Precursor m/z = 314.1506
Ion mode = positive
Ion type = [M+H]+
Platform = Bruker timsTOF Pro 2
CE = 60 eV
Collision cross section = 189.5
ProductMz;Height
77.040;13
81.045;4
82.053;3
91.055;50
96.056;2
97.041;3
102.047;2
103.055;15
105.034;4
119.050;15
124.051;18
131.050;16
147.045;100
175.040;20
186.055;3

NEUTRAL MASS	313.1426
FORMULA	C17H19N3O3
FRAGMENTS	175.040 C10H7O3+, 147.045 C9H7O2+, 91.055 C7H7+
SMILES	n1cc(NC(=O)C2=Cc3ccc(OCCC)cc3OC2)cn1C
NAME	N-(1-methyl-1H-pyrazol-4-yl)-7-propoxy-2H-chromene-3-carboxamide
